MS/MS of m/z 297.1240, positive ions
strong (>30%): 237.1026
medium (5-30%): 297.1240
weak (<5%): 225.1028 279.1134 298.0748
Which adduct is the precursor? [M+H]+
Neutral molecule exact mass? 296.1161
Candidate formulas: C10H16N8OS (-0.2 ppm), C12H19F3N2OS (-1.0 ppm), C17H16N2O3 (+2.1 ppm), C9H17F5N2O3 (+2.7 ppm), C9H20N4O5S (+4.3 ppm); 16 CHNOPSFCl formulas within 5 ppm
Candidate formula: C17H16N2O3
Major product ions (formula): 279.1134 C17H15N2O2+, 237.1026 C15H13N2O+
Which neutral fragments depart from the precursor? H2O (water) to 279.1134, C2H4O2 (acetic acid) to 237.1026
Which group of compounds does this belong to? Indoles and derivatives / Indolines
Top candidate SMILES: Cc1c[nH]c(C=C2C(=O)Nc3ccccc32)c1CCC(=O)O
MS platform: Orbitrap ID-X
Collision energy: NCE 20%
